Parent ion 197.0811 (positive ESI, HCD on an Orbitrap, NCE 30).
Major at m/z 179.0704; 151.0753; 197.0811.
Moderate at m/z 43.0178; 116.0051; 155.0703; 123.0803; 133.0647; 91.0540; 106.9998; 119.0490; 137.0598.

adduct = [M+H]+
neutral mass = 196.0736
precursor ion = C10H13O4+
fragments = 179.0704 C10H11O3+; 155.0703 C8H11O3+; 151.0753 C9H11O2+; 123.0803 C8H11O+; 43.0178 C2H3O+
formula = C10H12O4
smiles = Oc1cc(OC)cc(OC)c1C(C)=O
name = Xanthoxylin
reported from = Croton nepetifolius, Sebastiania schottiana, Zanthoxylum piasezkii and 22 more
